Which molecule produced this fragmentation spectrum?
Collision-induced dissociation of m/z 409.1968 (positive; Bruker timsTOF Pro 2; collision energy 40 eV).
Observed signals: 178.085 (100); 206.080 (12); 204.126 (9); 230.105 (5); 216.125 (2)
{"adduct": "[M+H]+", "formula": "C19H23F3N6O", "smiles": "n1c(C)cc(C)nc1-n1nc(C)cc1NC(=O)CN1CCCC2C1C2C(F)(F)F"}
